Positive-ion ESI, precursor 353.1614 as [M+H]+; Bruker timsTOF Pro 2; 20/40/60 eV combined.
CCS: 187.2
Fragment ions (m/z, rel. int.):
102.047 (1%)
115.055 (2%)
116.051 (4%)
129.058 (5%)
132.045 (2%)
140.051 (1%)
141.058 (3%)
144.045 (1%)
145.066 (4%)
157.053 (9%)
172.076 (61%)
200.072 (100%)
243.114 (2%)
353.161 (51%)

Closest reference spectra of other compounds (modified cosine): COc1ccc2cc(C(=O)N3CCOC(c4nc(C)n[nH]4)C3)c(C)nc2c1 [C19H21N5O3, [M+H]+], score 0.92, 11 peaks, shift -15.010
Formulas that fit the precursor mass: C19H20N4O3 (+1.7 ppm), C15H26ClFN2O4 (-6.8 ppm), C19H25FO3S (+9.3 ppm), C24H20N2O (-9.8 ppm), C16H30Cl2N2S (+9.8 ppm); 60 CHNOPSFCl formulas within 10 ppm
Provide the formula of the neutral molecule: C19H20N4O3
Candidate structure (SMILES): COc1ccc2cc(C(=O)NC3CC(O)C3n3cccn3)c(C)nc2c1
